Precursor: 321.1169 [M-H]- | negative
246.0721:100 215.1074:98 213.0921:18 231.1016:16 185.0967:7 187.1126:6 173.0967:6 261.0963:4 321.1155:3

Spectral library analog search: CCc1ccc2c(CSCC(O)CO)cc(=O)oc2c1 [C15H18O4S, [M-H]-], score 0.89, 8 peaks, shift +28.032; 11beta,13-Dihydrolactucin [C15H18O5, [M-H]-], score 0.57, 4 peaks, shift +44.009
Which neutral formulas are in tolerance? C17H22O4S (+0.9 ppm), C17H20ClFN2O (-2.0 ppm), C17H19FO5 (+7.8 ppm); 52 CHNOPSFCl formulas within 10 ppm
Determine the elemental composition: C17H22O4S
Ion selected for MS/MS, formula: C17H21O4S-
Peak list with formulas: 246.0721 C14H14O2S-, 215.1074 C14H15O2-, 213.0921 C14H13O2-, 187.1126 C13H15O-, 185.0967 C13H13O-
What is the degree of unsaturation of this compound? 7
Report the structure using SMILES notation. Cc1cc2oc(=O)cc(CSCC(O)CO)c2cc1C(C)C
Annotated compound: 4-{[(2,3-dihydroxypropyl)sulfanyl]methyl}-7-methyl-6-(propan-2-yl)-2H-chromen-2-one
MS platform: Bruker timsTOF Pro 2
CE: 20/40/60 eV combined
Collision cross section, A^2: 182.5
